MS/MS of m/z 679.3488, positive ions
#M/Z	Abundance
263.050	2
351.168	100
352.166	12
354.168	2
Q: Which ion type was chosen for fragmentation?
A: [2M+Na]+
Q: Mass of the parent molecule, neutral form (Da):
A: 328.1787
Q: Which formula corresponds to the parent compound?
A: C19H24N2O3
Q: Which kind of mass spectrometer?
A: Bruker timsTOF Pro 2
Q: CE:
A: 20/40/60 eV combined
Q: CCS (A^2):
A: 256.7
